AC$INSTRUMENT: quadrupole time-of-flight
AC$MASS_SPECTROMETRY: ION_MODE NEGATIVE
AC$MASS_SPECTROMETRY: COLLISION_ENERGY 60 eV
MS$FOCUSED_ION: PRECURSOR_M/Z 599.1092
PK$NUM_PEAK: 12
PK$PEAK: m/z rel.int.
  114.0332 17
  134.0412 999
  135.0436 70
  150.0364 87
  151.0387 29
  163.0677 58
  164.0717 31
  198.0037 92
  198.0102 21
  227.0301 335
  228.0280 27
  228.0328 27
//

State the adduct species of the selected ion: [2M-H]-
What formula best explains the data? C12H13FN2O4S
2D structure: Cc1cc(F)cc(C#N)c1S(=O)(=O)N(C)C(C)C(=O)O
